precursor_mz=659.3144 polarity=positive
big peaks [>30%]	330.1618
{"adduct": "[2M+H]+", "formula": "C18H20FN3O2", "smiles": "COc1cccc(CC(=O)N2CCN(c3ncccc3F)CC2)c1", "instrument": "Bruker timsTOF Pro 2", "collision_energy": "20 eV", "ccs": "250.4"}
